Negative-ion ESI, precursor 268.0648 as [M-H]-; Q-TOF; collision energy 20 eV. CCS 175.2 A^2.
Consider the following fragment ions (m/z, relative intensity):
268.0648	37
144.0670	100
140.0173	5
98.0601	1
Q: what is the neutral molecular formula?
C12H15NO4S
Which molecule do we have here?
4-hydroxy-1-[2-(thiophen-3-yl)acetyl]piperidine-4-carboxylic acid
Structure, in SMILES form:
O=C(Cc1ccsc1)N1CCC(O)(C(=O)O)CC1
